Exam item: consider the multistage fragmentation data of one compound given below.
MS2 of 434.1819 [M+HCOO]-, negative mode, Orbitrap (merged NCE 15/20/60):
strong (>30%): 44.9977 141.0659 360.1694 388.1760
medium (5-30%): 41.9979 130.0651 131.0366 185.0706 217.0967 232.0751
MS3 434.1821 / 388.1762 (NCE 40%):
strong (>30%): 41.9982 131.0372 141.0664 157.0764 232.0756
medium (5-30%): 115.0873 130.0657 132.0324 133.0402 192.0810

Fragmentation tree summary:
C23H24N5O4-, minus CH2O2 gives C22H22N5O2-
FORMULA	C22H23N5O2
CLASS	Benzo-1,2,3-triazines
NAME	EiM07-17983
SMILES	CC(C)C(C(=O)NCCc1c[nH]c2ccccc12)n1nnc2ccccc2c1=O
